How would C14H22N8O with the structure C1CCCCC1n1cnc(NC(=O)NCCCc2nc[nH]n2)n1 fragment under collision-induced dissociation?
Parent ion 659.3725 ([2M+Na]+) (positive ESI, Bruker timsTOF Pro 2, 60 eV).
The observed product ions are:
High (30-100%):
149.080 [C5H10N4Na+]
Mid (5-30%):
215.092 / 341.182 [C14H22N8NaO+]
Low (0-5%):
189.111 [C8H14N4Na+]
CCS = 263.8
